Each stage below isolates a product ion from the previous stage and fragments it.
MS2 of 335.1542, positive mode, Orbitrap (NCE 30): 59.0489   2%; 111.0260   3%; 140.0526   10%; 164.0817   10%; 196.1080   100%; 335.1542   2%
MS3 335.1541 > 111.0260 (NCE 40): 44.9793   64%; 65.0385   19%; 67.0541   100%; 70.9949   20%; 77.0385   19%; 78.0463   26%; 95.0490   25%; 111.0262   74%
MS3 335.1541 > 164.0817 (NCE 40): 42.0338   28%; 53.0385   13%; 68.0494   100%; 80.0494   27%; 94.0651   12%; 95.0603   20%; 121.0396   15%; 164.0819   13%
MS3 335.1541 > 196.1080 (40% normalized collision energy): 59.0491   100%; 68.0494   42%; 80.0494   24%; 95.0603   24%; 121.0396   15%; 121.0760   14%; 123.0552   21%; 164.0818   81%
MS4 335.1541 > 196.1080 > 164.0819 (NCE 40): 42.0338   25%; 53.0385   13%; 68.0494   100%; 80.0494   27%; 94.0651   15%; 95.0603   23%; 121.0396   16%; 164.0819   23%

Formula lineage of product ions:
C16H23N4O2S+ -(C10H16N4O2)-> C6H7S+
C16H23N4O2S+ -(C8H13NOS)-> C8H10N3O+
C16H23N4O2S+ -(C7H9NS)-> C9H14N3O2+ -(CH4O)-> C8H10N3O+
{"adduct": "[M+H]+", "formula": "C16H22N4O2S", "smiles": "COCCn1nc(C)c(NC(=O)N2CCc3sccc3C2)c1C"}
